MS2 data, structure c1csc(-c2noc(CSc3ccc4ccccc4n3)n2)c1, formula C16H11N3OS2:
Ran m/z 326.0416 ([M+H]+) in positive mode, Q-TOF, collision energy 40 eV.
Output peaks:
[116.0623,6]; [128.0500,67] C9H6N+; [130.0643,2] C9H8N+; [174.0380,100] C10H8NS+; [176.0346,5]; [202.0325,3]
Collision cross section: 168.2
